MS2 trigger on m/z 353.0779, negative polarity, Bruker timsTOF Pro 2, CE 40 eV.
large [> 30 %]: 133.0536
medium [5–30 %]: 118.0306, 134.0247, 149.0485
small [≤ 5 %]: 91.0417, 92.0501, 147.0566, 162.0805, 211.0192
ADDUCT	[M-H]-
FORMULA	C16H16F2N2O3S
SMILES	N(C)(Cc1ccc(F)c(F)c1)S(=O)(=O)c1ccc(NC(C)=O)cc1
NAME	N-(4-{[(3,4-difluorophenyl)methyl](methyl)sulfamoyl}phenyl)acetamide
